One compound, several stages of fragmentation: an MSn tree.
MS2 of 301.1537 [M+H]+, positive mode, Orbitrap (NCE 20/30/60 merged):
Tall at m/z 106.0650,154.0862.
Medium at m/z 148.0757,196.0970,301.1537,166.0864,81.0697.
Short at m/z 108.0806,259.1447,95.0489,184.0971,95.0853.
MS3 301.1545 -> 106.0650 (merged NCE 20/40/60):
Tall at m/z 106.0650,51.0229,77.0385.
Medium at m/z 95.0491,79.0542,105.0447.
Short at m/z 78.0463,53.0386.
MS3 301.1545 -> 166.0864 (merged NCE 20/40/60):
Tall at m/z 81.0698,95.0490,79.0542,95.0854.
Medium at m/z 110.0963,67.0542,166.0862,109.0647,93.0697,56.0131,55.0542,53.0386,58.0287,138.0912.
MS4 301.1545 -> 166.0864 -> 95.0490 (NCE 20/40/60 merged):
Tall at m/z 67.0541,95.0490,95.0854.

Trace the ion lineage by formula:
C17H21N2O3+ -(C10H13NO3)-> C7H8N+
C17H21N2O3+ -(C8H9NO)-> C9H12NO2+ -(C3H5NO)-> C6H7O+
Molecular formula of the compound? C17H20N2O3. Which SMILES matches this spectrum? CC(=O)N(CN1C(=O)C2CCCCC2C1=O)c1ccccc1.
